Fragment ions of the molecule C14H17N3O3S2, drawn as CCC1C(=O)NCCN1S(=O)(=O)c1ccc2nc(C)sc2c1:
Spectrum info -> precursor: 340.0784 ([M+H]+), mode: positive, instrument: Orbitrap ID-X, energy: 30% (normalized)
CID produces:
340.0779 9
312.0833 100
269.0410 6
255.0254 26
211.9832 20
195.9881 15
179.9932 5
176.0272 6
149.0290 16
127.0860 6
111.0912 9
100.0991 10
84.0804 5
70.0647 13
58.0648 34
44.0493 5
